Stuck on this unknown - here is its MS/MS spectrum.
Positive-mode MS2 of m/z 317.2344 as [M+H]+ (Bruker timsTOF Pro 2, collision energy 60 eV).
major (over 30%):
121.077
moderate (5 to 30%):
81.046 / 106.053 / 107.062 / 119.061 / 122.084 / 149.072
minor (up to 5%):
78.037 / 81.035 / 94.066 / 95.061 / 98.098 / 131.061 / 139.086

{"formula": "C18H28N4O", "smiles": "O=C(C1CCCc2nccn21)N1CCCN(CC2CCC2)CC1"}
